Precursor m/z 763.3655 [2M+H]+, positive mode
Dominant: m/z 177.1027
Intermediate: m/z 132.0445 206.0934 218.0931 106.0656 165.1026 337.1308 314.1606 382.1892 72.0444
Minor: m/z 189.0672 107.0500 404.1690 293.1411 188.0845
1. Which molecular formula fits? C20H23N5O3
2. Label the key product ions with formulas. 218.0931 C11H12N3O2+; 206.0934 C10H12N3O2+; 177.1027 C10H13N2O+; 132.0445 C8H6NO+; 106.0656 C7H8N+
3. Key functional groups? amide, urea, benzene ring, pyridine
4. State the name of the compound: 2-cyclopropaneamido-N-({4-[(dimethylcarbamoyl)amino]phenyl}methyl)pyridine-4-carboxamide
5. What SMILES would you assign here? CN(C)C(=O)Nc1ccc(CNC(=O)c2ccnc(NC(=O)C3CC3)c2)cc1
6. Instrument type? Bruker timsTOF Pro 2
7. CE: 60 eV
8. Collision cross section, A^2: 266.2
